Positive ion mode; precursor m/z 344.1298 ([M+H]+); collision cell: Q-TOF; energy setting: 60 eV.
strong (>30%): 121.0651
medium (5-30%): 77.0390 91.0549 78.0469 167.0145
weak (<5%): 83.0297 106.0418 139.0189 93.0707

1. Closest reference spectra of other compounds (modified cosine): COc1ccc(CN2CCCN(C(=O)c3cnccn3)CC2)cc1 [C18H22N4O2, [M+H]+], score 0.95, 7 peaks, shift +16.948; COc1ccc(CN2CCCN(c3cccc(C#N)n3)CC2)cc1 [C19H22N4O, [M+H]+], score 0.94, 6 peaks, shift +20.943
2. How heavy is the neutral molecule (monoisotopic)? 343.1220
3. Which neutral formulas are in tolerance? C19H18FNO4 (+1.6 ppm), C17H20F3NOS (+2.2 ppm), C15H23ClN3O2P (+2.6 ppm), C16H22FNO4S (-8.3 ppm), C11H19F2N3O7 (+10.0 ppm); 66 CHNOPSFCl formulas within 10 ppm
4. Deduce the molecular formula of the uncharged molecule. C19H18FNO4
5. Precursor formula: C19H19FNO4+
6. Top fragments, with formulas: 167.0145 C8H4FO3+, 121.0651 C8H9O+, 106.0418 C7H6O+, 78.0469 C6H6+, 77.0390 C6H5+
7. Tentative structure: c1cc(C(=O)O)cc(F)c1C(=O)N(Cc1ccc(OC)cc1)C1CC1
